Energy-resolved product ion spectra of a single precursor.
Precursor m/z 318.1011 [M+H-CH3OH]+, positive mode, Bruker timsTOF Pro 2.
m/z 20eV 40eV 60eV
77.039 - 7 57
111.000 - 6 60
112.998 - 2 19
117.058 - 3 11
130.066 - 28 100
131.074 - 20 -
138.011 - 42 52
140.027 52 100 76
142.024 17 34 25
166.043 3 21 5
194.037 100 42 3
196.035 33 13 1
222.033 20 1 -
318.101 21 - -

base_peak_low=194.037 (C10H9ClNO+); base_peak_high=130.066 (C9H8N+)
1. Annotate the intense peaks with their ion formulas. 194.037 C10H9ClNO+, 166.043 C9H9ClN+, 140.027 C7H7ClN+, 138.011 C7H5ClN+, 131.074 C9H9N+, 130.066 C9H8N+, 117.058 C8H7N+, 111.000 C6H4Cl+
2. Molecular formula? C17H20ClN3O3
3. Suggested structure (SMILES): N1(c2ccccc2Cl)CC(c2nc(C(C)(CC)OC)no2)CC1=O
4. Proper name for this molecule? 1-(2-chlorophenyl)-4-[3-(2-methoxybutan-2-yl)-1,2,4-oxadiazol-5-yl]pyrrolidin-2-one
